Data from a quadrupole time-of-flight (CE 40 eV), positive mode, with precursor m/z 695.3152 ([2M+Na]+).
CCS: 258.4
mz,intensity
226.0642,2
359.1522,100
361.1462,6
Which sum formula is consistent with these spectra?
C16H24N4O2S
Elemental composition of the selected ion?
C32H48N8NaO4S2+
Which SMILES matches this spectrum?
CC(C)C(c1cccnc1)N(C)S(=O)(=O)c1cn(C(C)C)cn1
